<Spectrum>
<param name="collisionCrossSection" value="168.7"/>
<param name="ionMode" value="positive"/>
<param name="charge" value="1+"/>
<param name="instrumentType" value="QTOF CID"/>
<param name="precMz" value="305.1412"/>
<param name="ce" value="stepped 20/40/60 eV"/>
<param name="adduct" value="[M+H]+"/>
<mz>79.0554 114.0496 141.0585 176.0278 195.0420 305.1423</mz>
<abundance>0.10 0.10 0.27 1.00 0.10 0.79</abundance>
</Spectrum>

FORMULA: C17H21ClN2O
NAME: [(2S,4S)-1-[(6-chloroquinolin-8-yl)methyl]-2-methylpiperidin-4-yl]methanol
SMILES: CC1CC(CO)CCN1Cc1cc(Cl)cc2cccnc12
